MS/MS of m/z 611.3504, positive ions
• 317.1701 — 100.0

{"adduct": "[2M+Na]+", "formula": "C13H22N6O2", "fragments": "317.1701 C13H22N6NaO2+", "instrument": "Bruker timsTOF Pro 2", "collision_energy": "20 eV", "ccs": "238.5"}
